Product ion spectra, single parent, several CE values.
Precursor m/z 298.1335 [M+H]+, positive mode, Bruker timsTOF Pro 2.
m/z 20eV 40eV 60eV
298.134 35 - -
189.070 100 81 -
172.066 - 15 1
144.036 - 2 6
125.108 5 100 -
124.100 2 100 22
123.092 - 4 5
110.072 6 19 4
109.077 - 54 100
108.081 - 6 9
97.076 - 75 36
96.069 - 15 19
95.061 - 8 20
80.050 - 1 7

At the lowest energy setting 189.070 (C7H13N2O2S+) is the base peak; at the highest, 109.077 (C6H9N2+) is.
Fragments	189.070 C7H13N2O2S+; 125.108 C7H13N2+; 124.100 C7H12N2+; 110.072 C5H8N3+; 109.077 C6H9N2+; 97.076 C5H9N2+; 96.069 C5H8N2+; 95.061 C5H7N2+
Formula	C12H19N5O2S
Smiles	CCn1nc(C)c(S(=O)(=O)N(C)c2cnn(C)c2)c1C
